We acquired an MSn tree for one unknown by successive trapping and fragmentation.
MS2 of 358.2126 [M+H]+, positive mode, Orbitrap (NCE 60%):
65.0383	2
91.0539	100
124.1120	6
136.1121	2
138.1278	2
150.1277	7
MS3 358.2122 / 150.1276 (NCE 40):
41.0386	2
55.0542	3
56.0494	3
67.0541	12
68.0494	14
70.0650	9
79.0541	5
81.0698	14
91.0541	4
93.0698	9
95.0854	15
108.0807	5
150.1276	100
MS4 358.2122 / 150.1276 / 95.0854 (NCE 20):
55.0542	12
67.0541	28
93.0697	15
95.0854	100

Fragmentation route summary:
C20H28N3O3+, minus C10H12N2O3 gives C10H16N+, minus C3H5N gives C7H11+
{"formula": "C20H27N3O3", "smiles": "O=C(NCC(=O)N1CC(N2CC3CCCC3C2)C1)OCc1ccccc1"}
